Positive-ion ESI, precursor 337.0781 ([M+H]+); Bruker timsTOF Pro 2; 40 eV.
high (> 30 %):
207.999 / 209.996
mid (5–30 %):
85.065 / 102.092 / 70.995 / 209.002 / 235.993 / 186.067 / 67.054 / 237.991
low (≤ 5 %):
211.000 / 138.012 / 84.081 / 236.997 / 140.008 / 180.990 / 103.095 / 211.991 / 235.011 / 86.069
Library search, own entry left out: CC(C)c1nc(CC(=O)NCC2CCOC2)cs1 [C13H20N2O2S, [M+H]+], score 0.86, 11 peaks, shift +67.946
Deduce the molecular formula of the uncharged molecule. C16H17ClN2O2S
Product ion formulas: 235.993 C11H7ClNOS+, 207.999 C10H7ClNS+, 102.092 C5H12NO+, 85.065 C5H9O+, 67.054 C5H7+
Functional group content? amide, benzene ring, thiazole, aryl chloride
Translate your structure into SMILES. O=C(Cc1csc(-c2ccc(Cl)cc2)n1)NCC1CCCO1
